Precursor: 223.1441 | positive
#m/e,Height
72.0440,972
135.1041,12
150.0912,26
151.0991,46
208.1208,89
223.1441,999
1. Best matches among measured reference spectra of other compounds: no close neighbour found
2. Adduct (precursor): [M]+
3. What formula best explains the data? C12H19N2O2+
4. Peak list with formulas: 208.1208 C11H16N2O2+; 151.0991 C9H13NO+; 72.0440 C3H6NO+
5. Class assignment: Benzene and substituted derivatives / Phenoxy compounds
6. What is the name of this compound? Neostigmine
7. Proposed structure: [N+](C)(C)(C)c1cccc(OC(=O)N(C)C)c1
8. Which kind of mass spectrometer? Orbitrap ID-X, MSn scans merged into one pseudo-MS2
9. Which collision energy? NCE 20/40/45/60 merged
